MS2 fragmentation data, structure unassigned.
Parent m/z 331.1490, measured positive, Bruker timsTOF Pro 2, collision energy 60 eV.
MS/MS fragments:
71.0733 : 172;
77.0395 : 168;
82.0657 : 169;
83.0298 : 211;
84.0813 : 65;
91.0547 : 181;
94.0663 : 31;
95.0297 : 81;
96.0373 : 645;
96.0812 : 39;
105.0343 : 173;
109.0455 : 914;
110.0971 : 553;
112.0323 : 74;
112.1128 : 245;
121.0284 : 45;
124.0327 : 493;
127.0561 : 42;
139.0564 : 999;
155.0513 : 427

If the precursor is [M+H]+, then M = 331.1490 - 1.0073 = 330.1417 Da.
Only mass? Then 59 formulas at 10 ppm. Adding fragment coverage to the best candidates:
C15H23FN2O3S +1.2 ppm, 100%
C15H21ClF2N4 -1.7 ppm, 99%
C13H20F2N6S -6.4 ppm, 100%
The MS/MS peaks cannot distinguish C15H23FN2O3S from C13H20F2N6S. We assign C15H23FN2O3S (+1.2 ppm error, RDBE 5).
Explained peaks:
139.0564 C8H8FO+, loss of C7H16N2O2S
124.0327 C7H5FO+, loss of C8H19N2O2S
112.1128 C7H14N+, loss of C8H10FNO3S
110.0971 C7H12N+, loss of C8H12FNO3S
109.0455 C7H6F+, loss of C8H18N2O3S; fluorobenzyl
96.0373 C6H5F+, loss of C9H19N2O3S
91.0547 C7H7+, loss of C8H17FN2O3S
82.0657 C5H8N+, loss of C10H16FNO3S
71.0733 C4H9N+, loss of C11H15FNO3S
Bond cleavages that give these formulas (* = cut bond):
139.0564 *c1ccc(OC)c(F)c1C
112.1128 *C1CCC(N(C)C)C1
110.0971 *C1CCC(N(C)C)C1
109.0455 *c1ccc(*)c(F)c1C
Structure: COc1ccc(S(=O)(=O)NC2CCC(N(C)C)C2)c(C)c1F (C15H23FN2O3S).
